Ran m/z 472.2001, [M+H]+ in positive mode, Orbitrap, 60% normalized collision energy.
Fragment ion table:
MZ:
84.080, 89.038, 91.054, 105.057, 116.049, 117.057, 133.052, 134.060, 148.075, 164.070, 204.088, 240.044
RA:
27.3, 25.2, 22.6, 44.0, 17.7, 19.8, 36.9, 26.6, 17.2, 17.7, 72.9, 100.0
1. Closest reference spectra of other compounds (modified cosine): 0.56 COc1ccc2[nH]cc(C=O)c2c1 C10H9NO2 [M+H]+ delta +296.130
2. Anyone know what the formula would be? C23H29N5O4S
3. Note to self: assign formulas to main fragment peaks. 240.044 C9H10N3O3S+, 134.060 C8H8NO+, 105.057 C7H7N+, 89.038 C7H5+, 84.080 C5H10N+
4. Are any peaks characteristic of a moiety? 91.054 = benzyl/tropylium; 84.080 = tetrahydropyridinium (piperidine type)
5. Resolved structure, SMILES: CCc1ccccc1NC(=O)C1CCCCN1S(=O)(=O)c1ccc2c(c1)nnn2CCOC
